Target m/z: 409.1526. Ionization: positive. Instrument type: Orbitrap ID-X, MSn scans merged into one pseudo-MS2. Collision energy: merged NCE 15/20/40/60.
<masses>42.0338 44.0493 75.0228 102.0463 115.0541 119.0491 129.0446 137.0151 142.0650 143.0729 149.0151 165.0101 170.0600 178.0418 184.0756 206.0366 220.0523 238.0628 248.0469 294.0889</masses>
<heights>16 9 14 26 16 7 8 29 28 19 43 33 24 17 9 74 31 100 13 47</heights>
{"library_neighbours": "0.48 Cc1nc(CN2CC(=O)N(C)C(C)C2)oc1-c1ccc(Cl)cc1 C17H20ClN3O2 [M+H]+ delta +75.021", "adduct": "[M+H]+", "formula": "C20H25ClN2O5", "fragments": "294.0889 C15H17ClNO3+; 238.0628 C12H13ClNO2+; 220.0523 C12H11ClNO+; 206.0366 C11H9ClNO+; 142.0650 C10H8N+", "class": "Organoheterocyclic compounds > Pyridines and derivatives > Hydropyridines", "groups": "ester, methoxy, primary amine, benzene ring, aryl chloride", "smiles": "CCOC(=O)C1=C(COCCN)NC(C)=C(C(=O)OC)C1c1ccccc1Cl", "name": "Levamlodipine"}
